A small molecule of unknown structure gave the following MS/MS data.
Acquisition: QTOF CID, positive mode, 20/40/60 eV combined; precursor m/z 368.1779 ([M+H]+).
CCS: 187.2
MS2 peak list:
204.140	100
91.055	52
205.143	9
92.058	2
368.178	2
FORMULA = C21H22FN3O2
SMILES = Fc1ccccc1-c1noc(CN(Cc2ccccc2)CC2CCCO2)n1
